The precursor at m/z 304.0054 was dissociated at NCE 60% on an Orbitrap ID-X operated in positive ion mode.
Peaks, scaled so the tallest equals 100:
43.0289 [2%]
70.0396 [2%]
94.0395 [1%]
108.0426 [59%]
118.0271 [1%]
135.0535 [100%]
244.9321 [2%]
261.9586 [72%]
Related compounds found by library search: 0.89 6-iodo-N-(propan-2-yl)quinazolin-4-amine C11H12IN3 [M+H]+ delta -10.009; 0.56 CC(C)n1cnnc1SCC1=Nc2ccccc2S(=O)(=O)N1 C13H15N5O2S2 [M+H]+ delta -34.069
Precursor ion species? [M+H]+
From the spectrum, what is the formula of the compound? C8H10IN5
Peak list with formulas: 261.9586 C5H5IN5+; 135.0535 C5H5N5+
Deduced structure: n1cnc2c(c1N)c(I)nn2C(C)C
